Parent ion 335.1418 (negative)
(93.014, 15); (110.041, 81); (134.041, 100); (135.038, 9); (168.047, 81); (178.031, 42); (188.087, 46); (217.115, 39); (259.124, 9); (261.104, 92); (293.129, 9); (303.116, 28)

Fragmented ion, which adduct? [M-H]-. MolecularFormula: C17H21FN2O4. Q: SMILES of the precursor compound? C(C)(=O)N1CCCCC1CC(=O)Nc1cc(F)ccc1C(=O)OC. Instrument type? Bruker timsTOF Pro 2. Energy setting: 40 eV. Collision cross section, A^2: 178.5.
